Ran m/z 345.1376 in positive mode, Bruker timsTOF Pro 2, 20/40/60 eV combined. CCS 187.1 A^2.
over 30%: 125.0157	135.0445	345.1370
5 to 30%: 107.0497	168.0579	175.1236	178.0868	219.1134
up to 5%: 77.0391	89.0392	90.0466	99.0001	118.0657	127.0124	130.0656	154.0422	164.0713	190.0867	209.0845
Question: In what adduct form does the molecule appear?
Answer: [M+H]+
Question: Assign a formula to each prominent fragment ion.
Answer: 219.1134 C12H15N2O2+; 178.0868 C10H12NO2+; 175.1236 C11H15N2+; 168.0579 C9H11ClN+; 135.0445 C8H7O2+; 125.0157 C7H6Cl+; 107.0497 C7H7O+; 89.0392 C7H5+
Question: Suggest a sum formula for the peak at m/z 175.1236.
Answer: C11H15N2+
Question: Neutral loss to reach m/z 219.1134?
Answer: C7H7Cl
Question: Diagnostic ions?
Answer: 125.0157 = chlorobenzyl
Question: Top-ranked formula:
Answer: C19H21ClN2O2
Question: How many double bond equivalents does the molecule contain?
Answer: 10
Question: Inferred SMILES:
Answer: O=C(O)c1ccc(CN2CCN(Cc3ccccc3Cl)CC2)cc1
